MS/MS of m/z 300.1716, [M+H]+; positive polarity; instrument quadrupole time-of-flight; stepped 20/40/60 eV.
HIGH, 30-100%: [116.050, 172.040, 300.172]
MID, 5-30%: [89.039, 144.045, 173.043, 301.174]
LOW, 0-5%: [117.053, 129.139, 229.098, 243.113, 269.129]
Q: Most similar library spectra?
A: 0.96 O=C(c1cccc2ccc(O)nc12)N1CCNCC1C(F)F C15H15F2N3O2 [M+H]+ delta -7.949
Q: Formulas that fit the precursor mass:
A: C9H23ClFN7O (+2.2 ppm), C17H21N3O2 (+3.2 ppm), C10H18FN9O (+8.3 ppm); 22 CHNOPSFCl formulas within 10 ppm
Q: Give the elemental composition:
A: C17H21N3O2
Q: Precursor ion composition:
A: C17H22N3O2+
Q: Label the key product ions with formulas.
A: 229.098 C13H13N2O2+; 172.040 C10H6NO2+; 144.045 C9H6NO+; 129.139 C7H17N2+; 116.050 C8H6N+
Q: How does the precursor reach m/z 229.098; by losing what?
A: C4H9N
Q: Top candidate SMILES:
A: CC1CN(C(=O)c2cccc3ccc(O)nc23)CC(C)N1C
